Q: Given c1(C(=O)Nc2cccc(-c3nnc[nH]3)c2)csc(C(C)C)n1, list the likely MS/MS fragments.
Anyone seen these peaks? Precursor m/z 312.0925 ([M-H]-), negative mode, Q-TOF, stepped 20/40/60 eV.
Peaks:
"126.038","6" C6H8NS-
"142.041","3" C8H4N3-
"159.068","6" C8H7N4-
"185.047","74" C9H5N4O-
"312.093","100" C15H14N5OS-
